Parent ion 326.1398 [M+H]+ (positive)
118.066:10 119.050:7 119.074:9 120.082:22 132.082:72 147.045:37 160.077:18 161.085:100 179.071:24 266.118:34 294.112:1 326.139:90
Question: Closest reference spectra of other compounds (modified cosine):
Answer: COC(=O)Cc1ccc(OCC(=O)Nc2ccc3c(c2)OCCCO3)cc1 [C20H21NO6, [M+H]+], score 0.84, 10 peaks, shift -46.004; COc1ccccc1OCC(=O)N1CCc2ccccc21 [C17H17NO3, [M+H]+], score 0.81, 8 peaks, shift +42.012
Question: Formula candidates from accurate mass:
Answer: C14H22F3NO2S (+0.6 ppm), C19H19NO4 (+3.4 ppm), C9H17F2N7O4 (+4.7 ppm), C19H20ClN3 (-6.3 ppm), C14H19F4NO3 (+7.4 ppm); 42 CHNOPSFCl formulas within 10 ppm
Question: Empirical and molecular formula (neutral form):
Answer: C19H19NO4
Question: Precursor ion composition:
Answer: C19H20NO4+
Question: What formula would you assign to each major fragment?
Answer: 266.118 C17H16NO2+, 179.071 C10H11O3+, 161.085 C10H11NO+, 160.077 C10H10NO+, 147.045 C9H7O2+, 132.082 C9H10N+, 120.082 C8H10N+, 118.066 C8H8N+
Question: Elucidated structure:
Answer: COC(=O)Cc1ccc(OCC(=O)N2CCc3ccccc32)cc1
Question: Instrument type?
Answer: Bruker timsTOF Pro 2
Question: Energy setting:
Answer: 20 eV
Question: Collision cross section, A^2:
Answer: 186.1
